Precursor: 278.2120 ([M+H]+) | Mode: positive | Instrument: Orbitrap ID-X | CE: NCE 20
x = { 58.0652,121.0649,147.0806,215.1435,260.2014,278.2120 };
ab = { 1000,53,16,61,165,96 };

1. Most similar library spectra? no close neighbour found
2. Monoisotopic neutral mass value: 277.2042
3. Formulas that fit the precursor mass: C10H27N7S (-0.5 ppm), C17H27NO2 (+2.0 ppm), C14H28FNO3 (-2.2 ppm)
4. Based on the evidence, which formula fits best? C17H27NO2
5. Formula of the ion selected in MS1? C17H28NO2+
6. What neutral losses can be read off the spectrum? H2O (water) to 260.2014
7. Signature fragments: 58.0652 = dimethyliminium
8. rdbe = 5
9. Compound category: Benzenoids > Phenol ethers > Anisoles
10. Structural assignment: COc1ccc(C(CN(C)C)C2(O)CCCCC2)cc1
11. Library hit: venlafaxine
